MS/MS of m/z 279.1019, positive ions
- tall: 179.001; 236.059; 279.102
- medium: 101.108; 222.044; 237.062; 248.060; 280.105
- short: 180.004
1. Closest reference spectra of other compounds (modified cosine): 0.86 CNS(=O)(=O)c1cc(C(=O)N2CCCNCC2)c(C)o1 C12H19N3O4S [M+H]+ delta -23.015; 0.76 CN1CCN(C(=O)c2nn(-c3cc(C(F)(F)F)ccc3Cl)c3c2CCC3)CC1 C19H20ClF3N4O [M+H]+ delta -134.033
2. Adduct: [M+H]+
3. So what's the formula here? C13H15ClN4O
4. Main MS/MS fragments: 248.060 C12H11ClN3O+; 236.059 C11H11ClN3O+; 222.044 C10H9ClN3O+; 179.001 C8H4ClN2O+; 101.108 C5H13N2+
5. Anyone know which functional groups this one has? amide; tertiary amine; benzene ring; piperazine; pyrazole; aryl chloride
6. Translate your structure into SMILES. CN1CCN(C(=O)c2n[nH]c3ccc(Cl)cc23)CC1
7. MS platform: Bruker timsTOF Pro 2
8. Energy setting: 20 eV
9. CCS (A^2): 170.6
